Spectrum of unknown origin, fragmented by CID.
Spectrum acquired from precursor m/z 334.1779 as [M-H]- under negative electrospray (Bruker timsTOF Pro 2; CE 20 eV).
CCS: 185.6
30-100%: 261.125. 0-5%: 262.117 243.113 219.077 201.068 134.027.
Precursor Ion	C17H24N3O4-
Formula	C17H25N3O4
Groups	amide; alcohol; pyridine; piperidine
Smiles	CNC(=O)CC1(O)CCCN(C(=O)c2ccc(OC(C)C)nc2)C1
